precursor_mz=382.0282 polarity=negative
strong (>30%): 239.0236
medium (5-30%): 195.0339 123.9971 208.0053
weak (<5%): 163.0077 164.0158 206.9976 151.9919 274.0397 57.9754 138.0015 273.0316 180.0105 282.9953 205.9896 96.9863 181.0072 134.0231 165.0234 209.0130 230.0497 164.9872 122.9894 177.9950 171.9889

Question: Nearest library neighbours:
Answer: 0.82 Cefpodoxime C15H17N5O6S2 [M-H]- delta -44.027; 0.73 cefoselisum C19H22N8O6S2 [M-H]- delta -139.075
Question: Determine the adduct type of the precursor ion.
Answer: [M-H]-
Question: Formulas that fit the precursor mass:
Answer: C13H13N5O5S2 (-0.9 ppm), C15H20Cl2FNOS2 (+1.9 ppm), C21H12ClF2NS (+2.0 ppm); 92 CHNOPSFCl formulas within 5 ppm
Question: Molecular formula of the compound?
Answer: C13H13N5O5S2
Question: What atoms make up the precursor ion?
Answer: C13H12N5O5S2-
Question: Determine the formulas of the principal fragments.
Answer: 239.0236 C8H7N4O3S-, 206.9976 C7H3N4O2S-, 164.0158 C6H4N4S-, 123.9971 C4H2N3S-
Question: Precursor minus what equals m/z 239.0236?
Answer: C5H5NO2S
Question: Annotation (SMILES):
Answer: CON=C(C(=O)NC1C(=O)N2C(C(=O)O)=CCSC12)c1csc(N)n1
Question: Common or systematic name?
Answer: ceftizoxime
Question: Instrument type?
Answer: Orbitrap ID-X
Question: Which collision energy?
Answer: NCE 20%
